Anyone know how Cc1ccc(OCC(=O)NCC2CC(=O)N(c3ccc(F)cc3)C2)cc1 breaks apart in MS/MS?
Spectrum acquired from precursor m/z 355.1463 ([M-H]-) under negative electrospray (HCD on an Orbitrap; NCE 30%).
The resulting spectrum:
107.0497 173
110.0407 131
164.0711 124
174.0920 131
178.0670 159
297.1409 999
355.1468 283
